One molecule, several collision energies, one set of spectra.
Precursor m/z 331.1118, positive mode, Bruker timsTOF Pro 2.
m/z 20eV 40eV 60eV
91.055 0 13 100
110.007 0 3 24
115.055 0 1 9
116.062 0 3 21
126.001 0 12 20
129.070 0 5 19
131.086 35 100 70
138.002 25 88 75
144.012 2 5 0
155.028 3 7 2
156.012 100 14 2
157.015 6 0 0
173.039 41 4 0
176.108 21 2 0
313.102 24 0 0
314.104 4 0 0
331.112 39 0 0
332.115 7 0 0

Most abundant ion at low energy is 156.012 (C6H6NO2S+); at high energy it is 91.055 (C7H7+).
Adduct: [M+H]+
Fragments: 313.102 C17H17N2O2S+, 176.108 C11H14NO+, 156.012 C6H6NO2S+, 138.002 C6H4NOS+, 131.086 C10H11+, 129.070 C10H9+, 126.001 C5H4NOS+, 116.062 C9H8+
Formula: C17H18N2O3S
Smiles: O=C(O)c1csc(CCNC(=O)C2CCc3ccccc3C2)n1
